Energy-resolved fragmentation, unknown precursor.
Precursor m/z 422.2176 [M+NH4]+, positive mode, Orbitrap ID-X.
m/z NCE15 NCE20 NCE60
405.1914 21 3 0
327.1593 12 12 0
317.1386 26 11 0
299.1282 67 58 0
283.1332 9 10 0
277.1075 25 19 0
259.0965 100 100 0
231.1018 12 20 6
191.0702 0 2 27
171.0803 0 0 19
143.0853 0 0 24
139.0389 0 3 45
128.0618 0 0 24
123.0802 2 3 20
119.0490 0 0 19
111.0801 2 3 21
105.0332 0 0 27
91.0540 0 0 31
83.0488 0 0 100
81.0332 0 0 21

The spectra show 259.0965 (C15H15O4+) as the strongest signal at low energy, with 83.0488 (C5H7O+) taking its place at high energy.
fragments	405.1914 C22H29O7+; 327.1593 C20H23O4+; 317.1386 C18H21O5+; 299.1282 C18H19O4+; 283.1332 C18H19O3+; 277.1075 C15H17O5+; 259.0965 C15H15O4+; 231.1018 C14H15O3+
formula	C22H28O7
np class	Polyketides > Linear polyketides
name	Asteltoxin C
smiles	COc1cc(=O)oc(C=CC=CC=CC2OC3OC(C)C(C)(O)C3(C)C2O)c1C
